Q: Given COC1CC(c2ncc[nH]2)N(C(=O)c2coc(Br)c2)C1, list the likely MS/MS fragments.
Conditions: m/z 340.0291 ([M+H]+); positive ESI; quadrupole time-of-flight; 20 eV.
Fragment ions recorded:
95.0609 (7, C5H7N2+), 100.0764 (2, C5H10NO+), 119.0611 (100, C7H7N2+), 172.9239 (3, C5H2BrO2+), 240.9611 (3), 245.9761 (7, C8H9BrNO3+), 340.0290 (52, C13H15BrN3O3+)
